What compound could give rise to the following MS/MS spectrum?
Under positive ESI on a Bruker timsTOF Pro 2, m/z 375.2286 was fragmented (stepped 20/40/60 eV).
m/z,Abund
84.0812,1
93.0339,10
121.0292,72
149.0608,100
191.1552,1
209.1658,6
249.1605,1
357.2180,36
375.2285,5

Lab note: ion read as [M+H]+, so M = 375.2286 - 1.0073 = 374.2213 Da.
Filtering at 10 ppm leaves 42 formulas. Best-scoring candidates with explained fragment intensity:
C14H30N8O2S +0.2 ppm, 100%
C21H30N2O4 +2.0 ppm, 100%
C15H31N6O3P +4.8 ppm, 100%
C17H26N8O2 +9.2 ppm, 100%
Fragment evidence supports C21H30N2O4 and C17H26N8O2 equally; accepted formula C21H30N2O4 at +2.0 ppm with RDBE 8.
Major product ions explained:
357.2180 C21H29N2O3+, loss of water (H2O)
209.1658 C12H21N2O+, loss of C9H10O3
149.0608 C9H9O2+, loss of C12H22N2O2
121.0292 C7H5O2+, loss of C14H26N2O2
93.0339 C6H5O+, loss of C15H26N2O3
Taken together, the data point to C1CC(NC(=O)CC2(O)CCCC2)CCN1C(=O)c1ccc(OCC)cc1 (C21H30N2O4).
